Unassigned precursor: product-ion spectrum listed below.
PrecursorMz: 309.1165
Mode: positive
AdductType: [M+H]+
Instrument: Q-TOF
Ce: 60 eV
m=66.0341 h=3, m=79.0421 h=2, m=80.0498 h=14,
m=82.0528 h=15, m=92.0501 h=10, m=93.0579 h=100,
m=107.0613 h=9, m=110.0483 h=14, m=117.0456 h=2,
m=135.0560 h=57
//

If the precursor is [M+H]+, then M = 309.1165 - 1.0073 = 308.1092 Da.
Within 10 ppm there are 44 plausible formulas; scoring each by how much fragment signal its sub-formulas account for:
C16H18ClFN2O +0.2 ppm, 100%
C11H15F3N4O3 -1.3 ppm, 100%
C14H14F2N4O2 +2.4 ppm, 100%
C17H13FN4O +6.1 ppm, 100%
While C14H14F2N4O2 and C11H15F3N4O3 explain an equal share of the peaks, the assignment goes to C14H14F2N4O2 (+2.4 ppm, RDBE 9).
With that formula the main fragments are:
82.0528 C4H6N2+, loss of C10H9F2N2O2
80.0498 C5H6N+, loss of C9H9F2N3O2
Proposed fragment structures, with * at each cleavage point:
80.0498 *c1ccncc1
It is 3-[6-(2,2-difluoroethoxy)pyridin-2-yl]-1-[(pyridin-4-yl)methyl]urea, C14H14F2N4O2; SMILES string O=C(NCc1ccncc1)Nc1cccc(OCC(F)F)n1.
